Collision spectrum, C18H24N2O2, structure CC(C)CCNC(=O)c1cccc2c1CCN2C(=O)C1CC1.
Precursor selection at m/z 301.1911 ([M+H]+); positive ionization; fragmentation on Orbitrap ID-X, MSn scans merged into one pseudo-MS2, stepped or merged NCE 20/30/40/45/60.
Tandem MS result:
S (above 30% of base peak): 120.081 301.191
M (5-30%): 69.033 77.038 91.054 95.049 118.065 128.049 146.060 160.112 188.107 189.066 233.165
W (below 5%): 41.038 214.086
